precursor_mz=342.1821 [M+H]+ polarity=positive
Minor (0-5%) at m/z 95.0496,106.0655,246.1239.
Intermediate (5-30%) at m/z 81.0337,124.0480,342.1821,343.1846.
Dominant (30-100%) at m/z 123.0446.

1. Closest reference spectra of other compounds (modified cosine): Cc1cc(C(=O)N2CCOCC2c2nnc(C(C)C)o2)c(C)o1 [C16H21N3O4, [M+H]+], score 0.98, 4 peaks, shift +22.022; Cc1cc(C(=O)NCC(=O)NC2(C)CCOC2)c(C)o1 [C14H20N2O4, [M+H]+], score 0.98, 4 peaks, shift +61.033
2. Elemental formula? C19H23N3O3
3. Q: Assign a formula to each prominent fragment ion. 123.0446 C7H7O2+; 81.0337 C5H5O+
4. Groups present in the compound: amide, pyridine, piperazine, furan
5. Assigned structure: CCc1ccnc(C(=O)N2CCN(C(=O)c3cc(C)oc3C)CC2)c1
6. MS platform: Bruker timsTOF Pro 2
7. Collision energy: 20/40/60 eV combined
8. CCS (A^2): 181.2
